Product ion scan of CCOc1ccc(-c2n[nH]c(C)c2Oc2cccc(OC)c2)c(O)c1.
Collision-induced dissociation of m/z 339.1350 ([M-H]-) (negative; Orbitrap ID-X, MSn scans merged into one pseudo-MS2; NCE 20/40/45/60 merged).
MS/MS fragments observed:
{"peaks": [[41.003, 7], [50.003, 8], [90.035, 48], [92.014, 6], [105.046, 4], [117.022, 4], [118.030, 3], [123.045, 4, "C7H7O2-"], [131.062, 7], [134.025, 63], [146.025, 3], [159.045, 5], [159.056, 31, "C9H7N2O-"], [162.019, 3], [186.043, 10, "C10H6N2O2-"], [187.051, 11, "C10H7N2O2-"], [203.046, 32, "C10H7N2O3-"], [240.066, 4], [310.095, 41, "C17H14N2O4-"], [339.134, 100, "C19H19N2O4-"]]}
